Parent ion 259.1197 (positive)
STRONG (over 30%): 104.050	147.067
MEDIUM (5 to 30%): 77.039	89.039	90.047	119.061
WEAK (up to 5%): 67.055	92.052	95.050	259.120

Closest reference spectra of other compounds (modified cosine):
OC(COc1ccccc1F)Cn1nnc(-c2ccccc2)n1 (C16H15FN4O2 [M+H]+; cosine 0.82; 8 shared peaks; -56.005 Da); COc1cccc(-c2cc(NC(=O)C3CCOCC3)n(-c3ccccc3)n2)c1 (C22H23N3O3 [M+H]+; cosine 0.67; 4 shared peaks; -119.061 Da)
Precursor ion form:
[M+H]+
What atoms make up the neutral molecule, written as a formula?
C13H14N4O2
Can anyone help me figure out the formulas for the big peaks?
147.067 C7H7N4+, 77.039 C6H5+
How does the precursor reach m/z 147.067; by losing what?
C6H8O2
Which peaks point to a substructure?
77.039 = phenyl
Please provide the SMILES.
O=C(O)C1(n2nnc(-c3ccccc3)n2)CCCC1
Instrument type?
Bruker timsTOF Pro 2
CE:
20/40/60 eV combined
Collision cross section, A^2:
160.3
